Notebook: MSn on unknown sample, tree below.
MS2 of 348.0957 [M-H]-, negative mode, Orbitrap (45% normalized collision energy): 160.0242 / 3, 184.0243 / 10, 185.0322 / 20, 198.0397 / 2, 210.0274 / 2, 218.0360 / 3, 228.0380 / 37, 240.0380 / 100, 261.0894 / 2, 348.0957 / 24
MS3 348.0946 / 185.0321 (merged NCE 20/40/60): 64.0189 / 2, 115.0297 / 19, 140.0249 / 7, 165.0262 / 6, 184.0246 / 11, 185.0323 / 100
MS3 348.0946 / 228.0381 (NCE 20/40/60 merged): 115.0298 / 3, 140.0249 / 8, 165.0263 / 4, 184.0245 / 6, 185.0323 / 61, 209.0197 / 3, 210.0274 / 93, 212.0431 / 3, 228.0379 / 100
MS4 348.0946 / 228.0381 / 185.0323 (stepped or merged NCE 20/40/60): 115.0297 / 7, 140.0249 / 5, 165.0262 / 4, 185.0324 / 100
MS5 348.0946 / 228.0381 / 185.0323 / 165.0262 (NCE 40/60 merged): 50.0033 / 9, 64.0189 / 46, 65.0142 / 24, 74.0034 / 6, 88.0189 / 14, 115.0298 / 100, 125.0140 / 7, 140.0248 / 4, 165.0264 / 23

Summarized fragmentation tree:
C17H13F3N3O2-, minus C9H9NO2 gives C8H4F3N2-
formula	C17H14F3N3O2
smiles	O=C(NCCc1ccc(O)cc1)c1ccc2nc(C(F)(F)F)[nH]c2c1
